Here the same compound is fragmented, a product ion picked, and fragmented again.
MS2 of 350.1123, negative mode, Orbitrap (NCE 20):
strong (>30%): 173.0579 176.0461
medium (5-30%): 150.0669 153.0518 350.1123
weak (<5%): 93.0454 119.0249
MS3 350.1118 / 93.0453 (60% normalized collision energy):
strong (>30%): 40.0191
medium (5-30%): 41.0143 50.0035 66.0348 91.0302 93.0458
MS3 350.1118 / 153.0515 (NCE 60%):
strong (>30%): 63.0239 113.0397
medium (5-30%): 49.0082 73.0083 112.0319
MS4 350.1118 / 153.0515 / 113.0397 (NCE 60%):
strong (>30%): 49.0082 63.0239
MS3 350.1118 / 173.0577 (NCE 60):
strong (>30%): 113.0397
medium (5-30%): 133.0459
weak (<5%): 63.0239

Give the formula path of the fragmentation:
C17H15F3N3O2-, minus C12H10F3NO2 gives C5H5N2-
C17H15F3N3O2-, minus C8H8FN3O2 gives C9H7F2-, minus F2H2 gives C9H5-
C17H15F3N3O2-, minus C8H7N3O2 gives C9H8F3-
{"adduct": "[M-H]-", "formula": "C17H16F3N3O2", "smiles": "c1(C(=O)NC)ccc(NC(=O)C(C)c2ccc(C(F)(F)F)cc2)nc1"}
